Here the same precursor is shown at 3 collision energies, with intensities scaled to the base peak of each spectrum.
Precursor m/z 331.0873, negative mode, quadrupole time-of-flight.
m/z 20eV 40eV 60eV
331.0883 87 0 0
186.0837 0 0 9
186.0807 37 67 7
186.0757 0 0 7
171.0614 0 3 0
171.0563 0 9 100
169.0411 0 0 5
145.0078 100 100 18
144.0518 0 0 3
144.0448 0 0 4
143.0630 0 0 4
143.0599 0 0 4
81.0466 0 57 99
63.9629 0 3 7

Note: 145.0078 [C4H5N2O2S-] is the top peak at low CE, replaced by 171.0563 [C10H7N2O-] once the energy is high.
1. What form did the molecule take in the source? [M-H]-
2. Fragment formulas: 186.0807 C11H10N2O-, 171.0563 C10H7N2O-, 145.0078 C4H5N2O2S-, 81.0466 C4H5N2-
3. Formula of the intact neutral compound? C15H16N4O3S
4. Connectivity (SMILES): CCc1cc(=O)c2cc(NS(=O)(=O)c3cn(C)cn3)ccc2[nH]1
